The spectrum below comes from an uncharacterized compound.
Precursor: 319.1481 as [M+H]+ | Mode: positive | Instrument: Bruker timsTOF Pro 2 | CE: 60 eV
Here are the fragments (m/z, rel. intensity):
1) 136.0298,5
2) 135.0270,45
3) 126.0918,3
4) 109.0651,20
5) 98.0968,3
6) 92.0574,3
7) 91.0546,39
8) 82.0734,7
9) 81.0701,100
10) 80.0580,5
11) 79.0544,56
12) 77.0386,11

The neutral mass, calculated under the [M+H]+ assumption, is 319.1481 - 1.0073 = 318.1408 Da.
Accurate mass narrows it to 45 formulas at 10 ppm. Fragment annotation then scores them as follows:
C10H22N8S2 -0.2 ppm, 93%
C14H23FN2O3S -1.6 ppm, 96%
C17H22N2O2S +2.0 ppm, 96%
C14H20F2N2O4 +5.4 ppm, 96%
C10H19FN8OS +6.8 ppm, 96%
Peak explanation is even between C17H22N2O2S and C14H20F2N2O4. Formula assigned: C17H22N2O2S (+2.0 ppm, RDBE 8).
Formulas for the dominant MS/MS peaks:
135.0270 C8H7S+, loss of C9H16N2O2
109.0651 C7H9O+, loss of C10H14N2OS
91.0546 C7H7+, loss of C10H16N2O2S; benzyl/tropylium
81.0701 C6H9+, loss of C11H14N2O2S
79.0544 C6H7+, loss of C11H16N2O2S
77.0386 C6H5+, loss of C11H18N2O2S; phenyl
Proposed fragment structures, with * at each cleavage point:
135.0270 *C1CSc2ccccc21
109.0651 *C(=O)C1CCCCC1*
81.0701 *C1CCCCC1*
77.0386 *c1ccccc1*
What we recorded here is N-[2-(methylcarbamoyl)cyclohexyl]-2,3-dihydro-1-benzothiophene-3-carboxamide, with formula C17H22N2O2S and SMILES CNC(=O)C1CCCCC1NC(=O)C1CSc2ccccc21.
